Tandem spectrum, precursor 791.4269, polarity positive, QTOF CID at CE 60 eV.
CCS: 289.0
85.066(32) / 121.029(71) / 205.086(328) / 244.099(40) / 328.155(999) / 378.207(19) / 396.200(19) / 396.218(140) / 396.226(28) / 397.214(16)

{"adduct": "[2M+H]+", "neutral_mass": "395.2097", "formula": "C24H29NO4", "precursor_ion": "C48H59N2O8+", "smiles": "COc1ccc(N(C(=O)c2ccc(OCC3CCCO3)cc2)C(C)C2CC2)cc1"}
